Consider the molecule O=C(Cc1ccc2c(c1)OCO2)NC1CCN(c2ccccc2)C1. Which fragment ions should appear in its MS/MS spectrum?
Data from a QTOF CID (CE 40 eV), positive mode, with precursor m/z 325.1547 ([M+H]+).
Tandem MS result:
77.039 4 C6H5+
104.050 7 C7H6N+
106.066 3 C7H8N+
118.066 3 C8H8N+
135.045 100 C8H7O2+
144.082 6 C10H10N+
146.097 67 C10H12N+
163.124 8 C10H15N2+
